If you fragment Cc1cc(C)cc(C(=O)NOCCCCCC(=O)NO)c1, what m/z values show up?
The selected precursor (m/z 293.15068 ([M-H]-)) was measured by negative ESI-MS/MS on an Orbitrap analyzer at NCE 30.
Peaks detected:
Dominant (30-100%)	41.99817, 146.08224, 164.07171
Intermediate (5-30%)	57.99308, 120.08186, 128.07157, 129.05562, 148.07683
